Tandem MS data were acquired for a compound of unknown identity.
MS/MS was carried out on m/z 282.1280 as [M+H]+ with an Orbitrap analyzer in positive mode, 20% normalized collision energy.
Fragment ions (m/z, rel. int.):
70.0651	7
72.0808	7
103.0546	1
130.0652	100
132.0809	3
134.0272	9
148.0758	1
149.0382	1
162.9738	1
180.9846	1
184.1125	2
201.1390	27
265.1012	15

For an [M+H]+ ion, the uncharged species has mass 282.1280 - 1.0073 = 281.1207 Da.
Neutral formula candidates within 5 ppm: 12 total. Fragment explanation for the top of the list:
C21H15N +1.0 ppm, 78%
C8H14F3N7O -1.7 ppm, 75%
C11H13F2N7 +2.4 ppm, 83%
C18H16FNO -3.1 ppm, 69%
C13H19N3O2S +3.3 ppm, 99%
C13H19N3O2S explains the most fragment signal, so it is taken as the formula (+3.3 ppm, 6 rings plus double bonds).
Observed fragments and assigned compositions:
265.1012 C13H17N2O2S+, loss of ammonia (H3N)
134.0272 C4H8NO2S+, loss of C9H12N2
130.0652 C9H8N+, loss of C4H12N2O2S
72.0808 C4H10N+, loss of C9H10N2O2S
70.0651 C4H8N+, loss of C9H12N2O2S; pyrrolinium (proline/pyrrolidine immonium)
Which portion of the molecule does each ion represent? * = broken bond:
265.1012 *C1c2ccccc2CC1NS(=O)(=O)N1CCCC1
134.0272 *S(=O)(=O)N1CCCC1
130.0652 *C1Cc2ccccc2C1N
72.0808 *N1CCCC1
Compound: NC1c2ccccc2CC1NS(=O)(=O)N1CCCC1; Formula: C13H19N3O2S
